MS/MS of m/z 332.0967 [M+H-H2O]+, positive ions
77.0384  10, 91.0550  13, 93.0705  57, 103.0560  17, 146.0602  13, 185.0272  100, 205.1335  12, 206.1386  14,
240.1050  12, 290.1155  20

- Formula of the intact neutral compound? C17H19NO5S
- Determine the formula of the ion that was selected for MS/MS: C17H18NO4S+
- MS2 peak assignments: 185.0272 C8H9O3S+, 146.0602 C9H8NO+, 93.0705 C7H9+
- List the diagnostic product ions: 91.0550 = benzyl/tropylium; 77.0384 = phenyl
- Best-matching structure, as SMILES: c1cccc(CNS(=O)(=O)c2cc(C)ccc2OC)c1CC(=O)O
- What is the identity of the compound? 2-{2-[(2-methoxy-5-methylbenzenesulfonamido)methyl]phenyl}acetic acid
- Instrument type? Bruker timsTOF Pro 2
- Which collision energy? 20 eV
- CCS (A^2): 178.2
